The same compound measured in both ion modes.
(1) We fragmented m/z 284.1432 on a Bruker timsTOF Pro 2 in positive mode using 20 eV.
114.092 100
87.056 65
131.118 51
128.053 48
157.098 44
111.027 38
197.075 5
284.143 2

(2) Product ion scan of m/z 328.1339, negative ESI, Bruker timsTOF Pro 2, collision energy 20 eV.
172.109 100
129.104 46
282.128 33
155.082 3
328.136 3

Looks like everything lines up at 283.1359 from 284.1432 as [M+H]+; 283.1357 from 328.1339 as [M+HCOO]- neutral.
- Candidate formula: C13H21N3O2S
- Give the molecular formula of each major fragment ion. from the [M+H]+ precursor, 157.098 C7H13N2O2+, 131.118 C6H15N2O+, 128.053 C6H10NS+, 114.092 C6H12NO+, 87.056 C3H7N2O+
- Putative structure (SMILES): CC(C)C(=O)NCCNC(=O)NCCc1cccs1
